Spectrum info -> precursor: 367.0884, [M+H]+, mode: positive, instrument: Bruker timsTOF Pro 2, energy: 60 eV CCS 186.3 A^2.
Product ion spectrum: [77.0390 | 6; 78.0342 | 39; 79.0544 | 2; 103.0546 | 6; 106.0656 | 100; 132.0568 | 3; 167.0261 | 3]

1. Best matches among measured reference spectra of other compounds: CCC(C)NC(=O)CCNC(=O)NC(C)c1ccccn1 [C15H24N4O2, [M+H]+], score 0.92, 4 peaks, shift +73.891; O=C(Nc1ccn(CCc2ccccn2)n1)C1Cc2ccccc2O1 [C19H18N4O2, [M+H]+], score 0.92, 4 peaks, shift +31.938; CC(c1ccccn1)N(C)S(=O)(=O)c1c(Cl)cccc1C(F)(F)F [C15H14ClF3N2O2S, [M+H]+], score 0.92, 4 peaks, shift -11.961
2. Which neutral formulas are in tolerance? C17H19ClN2O3S (+1.7 ppm), C15H24ClO4PS (-2.8 ppm), C16H18ClF3O4 (-9.4 ppm); 154 CHNOPSFCl formulas within 10 ppm
3. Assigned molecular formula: C17H19ClN2O3S
4. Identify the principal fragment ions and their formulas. 167.0261 C9H8ClO+, 106.0656 C7H8N+, 103.0546 C8H7+, 78.0342 C5H4N+, 77.0390 C6H5+
5. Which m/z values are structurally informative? 77.0390 = phenyl
6. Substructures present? sulfonamide, benzene ring, pyridine, aryl chloride
7. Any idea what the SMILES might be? CC1Cc2cc(S(=O)(=O)N(C)C(C)c3ccccn3)cc(Cl)c2O1
